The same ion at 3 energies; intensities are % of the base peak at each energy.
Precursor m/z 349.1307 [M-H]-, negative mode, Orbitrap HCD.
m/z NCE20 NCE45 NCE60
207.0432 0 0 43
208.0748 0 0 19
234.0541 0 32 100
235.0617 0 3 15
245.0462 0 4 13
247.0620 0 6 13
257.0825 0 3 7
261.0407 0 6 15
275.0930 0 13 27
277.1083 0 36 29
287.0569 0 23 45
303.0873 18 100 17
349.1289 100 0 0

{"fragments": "303.0873 C17H11N4O2-; 287.0569 C16H7N4O2-; 277.1083 C16H13N4O-; 275.0930 C16H11N4O-; 261.0407 C14H5N4O2-; 247.0620 C14H7N4O-; 245.0462 C14H5N4O-; 235.0617 C13H7N4O-", "formula": "C19H18N4O3", "name": "JAK3-IN-6", "smiles": "C=C(C)C(=O)Nc1cccc(-c2ncnc3[nH]cc(C(=O)OCC)c23)c1"}
